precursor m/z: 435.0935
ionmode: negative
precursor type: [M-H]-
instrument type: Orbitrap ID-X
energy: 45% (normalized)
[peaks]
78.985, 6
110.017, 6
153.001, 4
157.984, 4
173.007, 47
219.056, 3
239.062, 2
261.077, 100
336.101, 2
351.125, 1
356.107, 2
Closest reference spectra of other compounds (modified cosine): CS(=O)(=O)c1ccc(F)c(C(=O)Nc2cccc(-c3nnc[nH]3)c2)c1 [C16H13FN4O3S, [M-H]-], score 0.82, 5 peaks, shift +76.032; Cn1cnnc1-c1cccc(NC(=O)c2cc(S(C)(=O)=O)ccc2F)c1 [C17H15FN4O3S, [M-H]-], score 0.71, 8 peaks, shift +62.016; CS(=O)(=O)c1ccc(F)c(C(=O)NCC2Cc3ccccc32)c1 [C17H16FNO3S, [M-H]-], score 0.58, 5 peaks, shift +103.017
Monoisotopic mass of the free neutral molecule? 436.1005
From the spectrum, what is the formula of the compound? C22H17FN4O3S
Substructures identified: amide, sulfone, benzene ring, aryl fluoride
What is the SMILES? CS(=O)(=O)c1ccc(F)c(C(=O)Nc2ccc(-c3nc(-c4ccccc4)n[nH]3)cc2)c1
